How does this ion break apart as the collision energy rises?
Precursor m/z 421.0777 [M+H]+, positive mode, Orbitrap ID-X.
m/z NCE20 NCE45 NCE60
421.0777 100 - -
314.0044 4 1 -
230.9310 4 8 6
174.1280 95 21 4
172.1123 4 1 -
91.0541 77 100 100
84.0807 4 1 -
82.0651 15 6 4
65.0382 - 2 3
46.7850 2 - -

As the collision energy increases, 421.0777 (C19H22IN2O+) gives way to 91.0541 (C7H7+) as the dominant ion.
{"fragments": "174.1280 C12H16N+; 91.0541 C7H7+; 82.0651 C5H8N+", "formula": "C19H21IN2O", "class": "Benzylpiperidines", "smiles": "O=C(NC1CCN(Cc2ccccc2)CC1)c1ccc(I)cc1", "name": "4-IBP"}
